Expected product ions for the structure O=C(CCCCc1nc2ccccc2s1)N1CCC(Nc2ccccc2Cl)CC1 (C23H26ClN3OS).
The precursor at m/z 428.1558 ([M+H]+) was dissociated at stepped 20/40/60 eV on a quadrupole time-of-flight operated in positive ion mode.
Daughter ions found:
BEGIN PEAKS
84.081,121 C5H10N+
148.022,267 C8H6NS+
149.030,163 C8H7NS+
162.038,58 C9H8NS+
174.038,37 C10H8NS+
175.045,44 C10H9NS+
176.053,46 C10H10NS+
190.069,713 C11H12NS+
218.064,999 C12H12NOS+
428.157,736 C23H27ClN3OS+
END PEAKS
